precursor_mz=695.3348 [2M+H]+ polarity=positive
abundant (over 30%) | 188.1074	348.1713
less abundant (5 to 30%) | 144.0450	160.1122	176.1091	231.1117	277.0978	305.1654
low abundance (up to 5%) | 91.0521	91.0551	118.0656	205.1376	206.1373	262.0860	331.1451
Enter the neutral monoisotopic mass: 347.1634
Deduce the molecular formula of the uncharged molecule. C21H21N3O2
Assign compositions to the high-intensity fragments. 348.1713 C21H22N3O2+; 277.0978 C17H13N2O2+; 188.1074 C12H14NO+; 160.1122 C11H14N+; 144.0450 C9H6NO+
Diagnostic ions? 91.0551 = benzyl/tropylium
Inferred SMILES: O=C(NCc1ccc(C(=O)N2CCCC2)cc1)c1c[nH]c2ccccc12
Instrument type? Bruker timsTOF Pro 2
CE: 60 eV
Collision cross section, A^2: 277.2
